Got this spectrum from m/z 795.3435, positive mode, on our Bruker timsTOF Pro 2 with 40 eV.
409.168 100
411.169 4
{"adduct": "[2M+Na]+", "neutral_mass": "386.1776", "formula": "C20H26N4O2S"}
